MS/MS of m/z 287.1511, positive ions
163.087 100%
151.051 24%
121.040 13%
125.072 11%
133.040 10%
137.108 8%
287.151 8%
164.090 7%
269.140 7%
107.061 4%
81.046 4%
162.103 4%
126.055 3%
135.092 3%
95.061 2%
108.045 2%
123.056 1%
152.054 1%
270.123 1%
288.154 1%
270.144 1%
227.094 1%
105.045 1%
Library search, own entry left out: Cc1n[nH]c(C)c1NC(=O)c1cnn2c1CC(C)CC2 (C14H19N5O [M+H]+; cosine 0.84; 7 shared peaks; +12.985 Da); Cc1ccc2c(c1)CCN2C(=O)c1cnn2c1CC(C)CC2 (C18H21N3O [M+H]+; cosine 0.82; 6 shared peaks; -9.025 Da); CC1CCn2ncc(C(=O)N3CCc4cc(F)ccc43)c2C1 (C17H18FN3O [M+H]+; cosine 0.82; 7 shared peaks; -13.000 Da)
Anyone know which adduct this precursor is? [M+H]+
State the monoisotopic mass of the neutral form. 286.1430
Candidate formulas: C15H18N4O2 (+3.0 ppm), C15H26OS2 (+4.6 ppm), C10H18F4N4O (+7.5 ppm), C8H15FN10O (+8.4 ppm), C10H16F2N8 (-9.7 ppm); 23 CHNOPSFCl formulas within 10 ppm
Formula: C15H18N4O2
Which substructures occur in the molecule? amide; pyridine; pyrazole
Structure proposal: Cc1cc(NC(=O)c2cnn3c2CC(C)CC3)c[nH]c1=O
Name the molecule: 5-methyl-N-(5-methyl-6-oxo-1,6-dihydropyridin-3-yl)-4H,5H,6H,7H-pyrazolo[1,5-a]pyridine-3-carboxamide
Instrument: Bruker timsTOF Pro 2
CE: 40 eV
CCS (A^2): 176.7
